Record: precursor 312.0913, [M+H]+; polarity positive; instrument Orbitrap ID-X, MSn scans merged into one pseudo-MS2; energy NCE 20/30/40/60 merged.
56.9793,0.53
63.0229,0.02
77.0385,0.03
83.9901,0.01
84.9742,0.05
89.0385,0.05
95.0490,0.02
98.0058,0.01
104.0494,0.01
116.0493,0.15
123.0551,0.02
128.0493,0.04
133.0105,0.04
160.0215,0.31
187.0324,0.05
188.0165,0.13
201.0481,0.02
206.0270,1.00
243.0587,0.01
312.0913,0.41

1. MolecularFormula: C15H13N5OS
2. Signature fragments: 77.0385 = phenyl
3. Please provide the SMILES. O=C(c1csc(-c2ccccc2)n1)N1CC(n2nccn2)C1
